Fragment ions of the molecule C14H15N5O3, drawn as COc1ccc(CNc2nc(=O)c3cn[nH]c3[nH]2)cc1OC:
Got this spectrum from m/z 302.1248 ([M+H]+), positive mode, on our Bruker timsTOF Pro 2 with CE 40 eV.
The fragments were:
high (> 30 %): 151.076 [C9H11O2+]
mid (5–30 %): 91.055 [C7H7+]; 107.049 [C7H7O+]; 108.057; 135.044 [C8H7O2+]
low (≤ 5 %): 106.043; 135.030 [C5H3N4O+]; 136.053
CCS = 169.9
